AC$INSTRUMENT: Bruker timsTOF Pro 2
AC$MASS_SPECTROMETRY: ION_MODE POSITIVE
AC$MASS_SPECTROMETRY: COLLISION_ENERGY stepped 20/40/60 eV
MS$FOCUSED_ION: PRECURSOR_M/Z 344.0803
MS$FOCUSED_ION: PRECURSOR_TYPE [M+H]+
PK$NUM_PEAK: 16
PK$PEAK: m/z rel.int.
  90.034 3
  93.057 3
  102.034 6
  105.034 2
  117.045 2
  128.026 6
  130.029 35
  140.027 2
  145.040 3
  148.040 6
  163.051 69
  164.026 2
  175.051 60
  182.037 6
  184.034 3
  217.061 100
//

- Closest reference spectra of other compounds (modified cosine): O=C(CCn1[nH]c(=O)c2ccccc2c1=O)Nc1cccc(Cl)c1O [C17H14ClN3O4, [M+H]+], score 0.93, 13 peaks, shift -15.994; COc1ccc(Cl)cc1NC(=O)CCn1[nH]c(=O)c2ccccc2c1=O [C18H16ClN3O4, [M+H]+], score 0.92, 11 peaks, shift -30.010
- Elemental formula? C17H14ClN3O3
- Elucidated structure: O=C(CCn1[nH]c(=O)c2ccccc2c1=O)Nc1cccc(Cl)c1
